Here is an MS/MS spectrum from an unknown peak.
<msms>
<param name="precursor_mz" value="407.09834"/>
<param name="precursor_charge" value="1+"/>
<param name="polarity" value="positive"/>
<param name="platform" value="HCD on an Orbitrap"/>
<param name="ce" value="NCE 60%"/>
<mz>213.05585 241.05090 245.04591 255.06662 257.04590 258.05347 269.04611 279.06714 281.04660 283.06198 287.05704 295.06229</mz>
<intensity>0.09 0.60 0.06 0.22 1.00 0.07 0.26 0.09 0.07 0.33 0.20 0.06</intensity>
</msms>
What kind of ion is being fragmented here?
[M+H]+
What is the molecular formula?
C19H18O10
Report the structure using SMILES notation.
O=c1c2cc(O)ccc2oc2cc(O)c(C3OC(CO)C(O)C(O)C3O)c(O)c12
Proper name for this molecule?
Neolancerin
